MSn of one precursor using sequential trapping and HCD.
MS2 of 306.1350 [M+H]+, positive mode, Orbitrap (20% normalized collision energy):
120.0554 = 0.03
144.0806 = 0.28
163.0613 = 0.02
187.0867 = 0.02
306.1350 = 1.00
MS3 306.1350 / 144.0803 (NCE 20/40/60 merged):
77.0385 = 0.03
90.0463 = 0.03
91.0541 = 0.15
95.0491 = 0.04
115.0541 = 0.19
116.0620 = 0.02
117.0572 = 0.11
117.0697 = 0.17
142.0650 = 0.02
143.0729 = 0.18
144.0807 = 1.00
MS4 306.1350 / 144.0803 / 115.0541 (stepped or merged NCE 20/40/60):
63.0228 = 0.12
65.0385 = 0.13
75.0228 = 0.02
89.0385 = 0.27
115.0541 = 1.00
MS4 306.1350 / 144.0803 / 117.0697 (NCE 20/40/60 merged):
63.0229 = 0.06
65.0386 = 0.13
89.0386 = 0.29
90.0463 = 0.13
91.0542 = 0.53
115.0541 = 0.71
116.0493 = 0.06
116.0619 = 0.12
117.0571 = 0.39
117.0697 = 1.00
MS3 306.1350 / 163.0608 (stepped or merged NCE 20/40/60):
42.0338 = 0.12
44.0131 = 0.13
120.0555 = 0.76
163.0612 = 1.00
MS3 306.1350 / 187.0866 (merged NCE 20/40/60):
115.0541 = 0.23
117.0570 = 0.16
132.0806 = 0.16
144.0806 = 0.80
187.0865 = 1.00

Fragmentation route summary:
C17H16N5O+, minus C7H6N4O gives C10H10N+, minus CH3N gives C9H7+
C17H16N5O+, minus C7H6N4O gives C10H10N+, minus CHN gives C9H9+
C17H16N5O+, minus C10H9N gives C7H7N4O+
C17H16N5O+, minus C6H5N3 gives C11H11N2O+
Elemental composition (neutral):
C17H15N5O
Elucidated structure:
O=C(NCCc1c[nH]c2ccccc12)c1ccc2nccn2n1
